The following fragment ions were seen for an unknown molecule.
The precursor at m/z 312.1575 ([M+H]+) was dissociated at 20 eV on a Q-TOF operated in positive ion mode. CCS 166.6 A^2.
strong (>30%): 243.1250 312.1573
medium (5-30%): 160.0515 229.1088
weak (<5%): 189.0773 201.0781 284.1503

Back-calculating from [M+H]+, 312.1575 - 1.0073 yields a neutral mass of 311.1502 Da.
Mass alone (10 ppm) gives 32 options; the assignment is C15H17N7O, error +2.5 ppm, RDBE 11.
Proposed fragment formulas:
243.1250 C13H15N4O+, loss of C2H3N3
229.1088 C12H13N4O+, loss of C3H5N3
160.0515 C8H6N3O+, loss of C7H12N4
Fragment-to-structure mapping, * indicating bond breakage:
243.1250 *CC1CCCN1C(=O)c1ccnc2[nH]c(C)nc12
229.1088 *C1CCCN1C(=O)c1ccnc2[nH]c(C)nc12
160.0515 *C(=O)c1ccnc2[nH]c(C)nc12
The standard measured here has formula C15H17N7O and structure Cc1nc2c(C(=O)N3CCCC3Cn3ccnn3)ccnc2[nH]1.
